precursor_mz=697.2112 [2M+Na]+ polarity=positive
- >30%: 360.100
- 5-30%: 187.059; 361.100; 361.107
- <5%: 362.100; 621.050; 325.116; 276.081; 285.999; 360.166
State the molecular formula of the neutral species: C15H17ClFN5O. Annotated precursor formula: C30H34Cl2F2N10NaO2+. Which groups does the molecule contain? urea, benzene ring, aryl fluoride, aryl chloride. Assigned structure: N(C)(Cc1c(F)cccc1Cl)C(=O)NCc1nnc2n1CCC2. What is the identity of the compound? 1-[(2-chloro-6-fluorophenyl)methyl]-1-methyl-3-({5H,6H,7H-pyrrolo[2,1-c][1,2,4]triazol-3-yl}methyl)urea. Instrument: Bruker timsTOF Pro 2. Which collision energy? 20/40/60 eV combined. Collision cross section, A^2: 249.0.
